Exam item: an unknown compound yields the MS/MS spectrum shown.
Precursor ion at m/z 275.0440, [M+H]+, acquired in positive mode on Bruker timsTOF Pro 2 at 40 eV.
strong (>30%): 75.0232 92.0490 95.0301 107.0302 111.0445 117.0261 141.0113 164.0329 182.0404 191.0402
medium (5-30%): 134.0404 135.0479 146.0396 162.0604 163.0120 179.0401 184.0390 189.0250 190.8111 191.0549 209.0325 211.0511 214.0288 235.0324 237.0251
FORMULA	C11H6F4N2O2
SMILES	O=C(O)c1cnn(-c2cccc(F)c2)c1C(F)(F)F
